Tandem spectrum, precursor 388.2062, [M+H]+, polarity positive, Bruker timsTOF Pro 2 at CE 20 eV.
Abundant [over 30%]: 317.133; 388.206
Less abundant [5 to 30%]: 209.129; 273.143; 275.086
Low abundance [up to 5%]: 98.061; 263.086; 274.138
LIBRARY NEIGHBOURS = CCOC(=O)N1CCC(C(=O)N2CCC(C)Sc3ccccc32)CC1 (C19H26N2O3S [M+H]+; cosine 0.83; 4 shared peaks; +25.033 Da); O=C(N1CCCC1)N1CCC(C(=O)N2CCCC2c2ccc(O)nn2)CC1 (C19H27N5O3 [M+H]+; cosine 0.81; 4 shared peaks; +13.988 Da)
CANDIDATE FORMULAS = C21H29N3O2S (+2.3 ppm), C12H29N5O9 (+6.2 ppm), C18H30F5NS (-7.7 ppm); 69 CHNOPSFCl formulas within 10 ppm
FORMULA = C21H29N3O2S
FRAGMENTS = 317.133 C17H21N2O2S+, 275.086 C14H15N2O2S+, 209.129 C11H17N2O2+
GROUPS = amide, urea, thioether, benzene ring, piperidine, pyrrolidine
SMILES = CC1CCN(C(=O)C2CCN(C(=O)N3CCCC3)CC2)c2ccccc2S1
